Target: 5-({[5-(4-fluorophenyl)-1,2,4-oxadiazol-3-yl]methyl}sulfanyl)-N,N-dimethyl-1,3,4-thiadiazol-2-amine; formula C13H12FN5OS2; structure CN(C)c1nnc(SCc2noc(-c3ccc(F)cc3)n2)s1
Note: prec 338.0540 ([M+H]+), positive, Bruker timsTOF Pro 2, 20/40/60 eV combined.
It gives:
+++ [> 30 %]: 88.0223; 123.0254; 338.0543 [C13H13FN5OS2+]
++ [5–30 %]: 95.0300 [C6H4F+]; 122.0410; 130.0442; 161.0082; 162.0162
